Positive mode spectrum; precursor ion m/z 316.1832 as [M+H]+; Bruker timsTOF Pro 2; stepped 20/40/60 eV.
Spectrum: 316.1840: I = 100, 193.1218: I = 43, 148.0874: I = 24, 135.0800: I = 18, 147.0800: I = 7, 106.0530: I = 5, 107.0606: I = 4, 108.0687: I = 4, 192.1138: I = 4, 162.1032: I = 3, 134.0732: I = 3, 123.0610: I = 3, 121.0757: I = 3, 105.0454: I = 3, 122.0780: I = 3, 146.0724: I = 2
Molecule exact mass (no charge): 315.1747
Fragment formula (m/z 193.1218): C10H15N3O+
Interpret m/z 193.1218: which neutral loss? C8H8F
What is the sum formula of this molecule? C18H22FN3O
Note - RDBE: 9
Structure, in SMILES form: Cc1nc(N2CCOCC2)ccc1NC(C)c1ccccc1F
Q: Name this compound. N-[1-(2-fluorophenyl)ethyl]-2-methyl-6-(morpholin-4-yl)pyridin-3-amine
